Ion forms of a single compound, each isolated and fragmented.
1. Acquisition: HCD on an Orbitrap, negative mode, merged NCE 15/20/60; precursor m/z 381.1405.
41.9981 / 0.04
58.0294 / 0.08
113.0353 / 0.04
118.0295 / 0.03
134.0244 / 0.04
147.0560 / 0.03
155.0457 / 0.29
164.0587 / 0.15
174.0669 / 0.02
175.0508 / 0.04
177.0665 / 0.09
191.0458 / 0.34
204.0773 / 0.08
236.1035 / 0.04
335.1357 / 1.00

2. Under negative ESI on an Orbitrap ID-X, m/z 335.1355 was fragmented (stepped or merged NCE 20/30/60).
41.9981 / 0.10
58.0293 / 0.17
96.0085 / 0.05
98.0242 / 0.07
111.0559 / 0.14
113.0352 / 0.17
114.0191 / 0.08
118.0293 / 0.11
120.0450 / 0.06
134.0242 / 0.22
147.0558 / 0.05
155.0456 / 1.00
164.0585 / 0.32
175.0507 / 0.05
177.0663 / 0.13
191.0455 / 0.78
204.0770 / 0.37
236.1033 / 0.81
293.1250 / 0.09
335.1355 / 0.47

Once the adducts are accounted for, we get 336.1423 from 381.1405 as [M+HCOO]-; 336.1428 from 335.1355 as [M-H]-.
Formula	C15H20N4O5
Fragments	from the [M-H]- precursor, 236.1033 C11H14N3O3-, 204.0770 C10H10N3O2-, 191.0455 C9H7N2O3-, 164.0585 C8H8N2O2-, 155.0456 C6H7N2O3-
Smiles	CNC(=O)c1ccc(OC)c(NC(=O)CNC(=O)CNC(C)=O)c1
